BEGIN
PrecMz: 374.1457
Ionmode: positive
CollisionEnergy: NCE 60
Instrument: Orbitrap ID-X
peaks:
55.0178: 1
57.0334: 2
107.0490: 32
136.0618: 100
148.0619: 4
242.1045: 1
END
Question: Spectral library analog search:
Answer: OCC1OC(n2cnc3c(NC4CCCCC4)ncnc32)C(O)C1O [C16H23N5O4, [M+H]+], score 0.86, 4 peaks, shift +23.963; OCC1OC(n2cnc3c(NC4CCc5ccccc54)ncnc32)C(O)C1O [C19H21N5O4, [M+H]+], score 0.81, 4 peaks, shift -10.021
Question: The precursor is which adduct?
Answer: [M+H]+
Question: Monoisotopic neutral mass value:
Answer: 373.1386
Question: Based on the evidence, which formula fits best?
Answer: C17H19N5O5
Question: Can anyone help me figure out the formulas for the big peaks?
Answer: 148.0619 C6H6N5+; 136.0618 C5H6N5+; 107.0490 C7H7O+
Question: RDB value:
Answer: 11
Question: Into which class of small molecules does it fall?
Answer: Nucleosides, nucleotides, and analogues / Purine nucleosides
Question: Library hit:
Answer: N6-(4-Hydroxybenzyl)-adenosine
Question: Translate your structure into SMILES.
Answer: OCC1OC(n2cnc3c(NCc4ccc(O)cc4)ncnc32)C(O)C1O
Question: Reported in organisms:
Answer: Solanum lycopersicum, Gastrodia elata
